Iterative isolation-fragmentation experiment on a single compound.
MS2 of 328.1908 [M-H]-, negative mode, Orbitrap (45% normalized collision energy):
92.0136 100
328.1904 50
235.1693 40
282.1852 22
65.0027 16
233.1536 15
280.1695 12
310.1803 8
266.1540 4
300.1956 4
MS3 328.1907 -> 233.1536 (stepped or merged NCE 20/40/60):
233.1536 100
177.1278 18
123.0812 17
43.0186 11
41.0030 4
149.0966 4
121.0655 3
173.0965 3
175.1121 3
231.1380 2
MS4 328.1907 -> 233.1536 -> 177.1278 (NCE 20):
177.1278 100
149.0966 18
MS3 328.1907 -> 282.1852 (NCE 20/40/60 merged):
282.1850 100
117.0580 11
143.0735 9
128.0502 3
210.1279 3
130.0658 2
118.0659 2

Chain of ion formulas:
C20H26NO3- -(C5H5NO)-> C15H21O2- -(C3H4O)-> C12H17O-
C20H26NO3- -(CH2O2)-> C19H24NO-
FORMULA: C20H27NO3
CLASS: Lipids and lipid-like molecules > Steroids and steroid derivatives > Estrane steroids
SMILES: CC12CCC3C(CCC45OC4C(O)=C(C#N)CC35C)C1CCC2O
NAME: Trilostane
